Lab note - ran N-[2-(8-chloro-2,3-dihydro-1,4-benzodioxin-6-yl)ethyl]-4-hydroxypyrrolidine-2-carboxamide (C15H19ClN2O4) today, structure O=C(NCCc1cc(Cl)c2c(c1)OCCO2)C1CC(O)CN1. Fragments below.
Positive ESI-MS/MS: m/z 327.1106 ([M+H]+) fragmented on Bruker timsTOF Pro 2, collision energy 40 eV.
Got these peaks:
strong (>30%): 197.0367 [C10H10ClO2+] 86.0608 [C4H8NO+]
medium (5-30%): 162.0677 68.0504 [C4H6N+]
weak (<5%): 155.0639 [C9H12Cl+]
